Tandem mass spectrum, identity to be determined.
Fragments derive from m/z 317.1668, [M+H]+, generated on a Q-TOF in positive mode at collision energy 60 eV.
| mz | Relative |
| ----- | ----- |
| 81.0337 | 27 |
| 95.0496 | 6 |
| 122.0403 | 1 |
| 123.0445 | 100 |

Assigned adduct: [M+H]+. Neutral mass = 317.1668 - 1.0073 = 316.1595 Da.
Accurate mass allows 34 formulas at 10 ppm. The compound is C18H21FN2O2 (+2.6 ppm, 9 rings plus double bonds).
Key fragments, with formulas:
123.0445 C7H7O2+, loss of C11H15FN2
95.0496 C6H7O+, loss of C12H15FN2O
81.0337 C5H5O+, loss of C13H17FN2O
Fragment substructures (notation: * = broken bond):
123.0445 *C(=O)c1cc(C)oc1C
95.0496 *c1cc(C)oc1C
With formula C18H21FN2O2, the structure that explains the spectrum is Cc1cc(C(=O)N2CCC(Nc3ccccc3F)CC2)c(C)o1.
